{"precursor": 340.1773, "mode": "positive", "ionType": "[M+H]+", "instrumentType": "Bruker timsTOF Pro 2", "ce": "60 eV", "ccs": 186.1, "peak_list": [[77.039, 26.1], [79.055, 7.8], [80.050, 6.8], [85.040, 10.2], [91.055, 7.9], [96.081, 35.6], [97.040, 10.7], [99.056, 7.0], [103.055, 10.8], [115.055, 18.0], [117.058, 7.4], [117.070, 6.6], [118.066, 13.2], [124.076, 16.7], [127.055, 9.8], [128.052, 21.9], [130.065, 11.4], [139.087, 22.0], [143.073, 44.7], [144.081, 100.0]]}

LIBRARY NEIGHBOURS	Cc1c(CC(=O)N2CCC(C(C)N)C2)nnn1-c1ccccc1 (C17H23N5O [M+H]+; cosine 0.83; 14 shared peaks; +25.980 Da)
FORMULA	C18H21N5O2
FRAGMENTS	139.087 C7H11N2O+; 96.081 C6H10N+; 77.039 C6H5+
DIAGNOSTIC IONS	77.039 = phenyl
SMILES	Cc1c(CC(=O)N2CCCC3C(=O)NCC32)nnn1-c1ccccc1
NAME	(4aR,7aS)-1-[2-(5-methyl-1-phenyl-1H-1,2,3-triazol-4-yl)acetyl]-octahydro-1H-pyrrolo[3,4-b]pyridin-5-one
